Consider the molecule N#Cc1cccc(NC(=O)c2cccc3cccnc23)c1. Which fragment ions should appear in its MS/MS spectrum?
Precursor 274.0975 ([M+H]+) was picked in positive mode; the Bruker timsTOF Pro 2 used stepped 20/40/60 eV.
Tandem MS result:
156.0449 : 999 C10H6NO+
128.0498 : 570 C9H6N+
101.0388 : 134
77.0390 : 48 C6H5+
102.0361 : 47 C7H4N+
256.0869 : 46 C17H10N3+
75.0231 : 28 C6H3+
274.0974 : 21 C17H12N3O+
